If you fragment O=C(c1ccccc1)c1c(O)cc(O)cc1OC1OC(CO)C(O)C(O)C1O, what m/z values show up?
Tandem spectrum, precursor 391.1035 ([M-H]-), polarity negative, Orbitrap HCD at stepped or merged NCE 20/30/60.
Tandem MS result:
tall (over 30%): m/z 229.0497 [C13H9O4-]
medium (5 to 30%): m/z 65.0032 [C4HO-]	107.0139 [C6H3O2-]	143.0503	145.0296	151.0037 [C7H3O4-]	185.0606 [C12H9O2-]	391.1010
short (up to 5%): m/z 83.0138 [C4H3O2-]	119.0503	161.0609	271.0600 [C15H11O5-]
